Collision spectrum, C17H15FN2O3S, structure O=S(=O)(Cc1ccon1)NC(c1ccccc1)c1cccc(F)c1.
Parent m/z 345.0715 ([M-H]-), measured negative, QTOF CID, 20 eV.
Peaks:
82.0298 (2, C4H4NO-), 145.9916 (6, C4H4NO3S-), 185.0771 (97, C13H10F-), 264.0500 (10, C13H11FNO2S-), 281.1097 (8), 345.0712 (100, C17H14FN2O3S-)
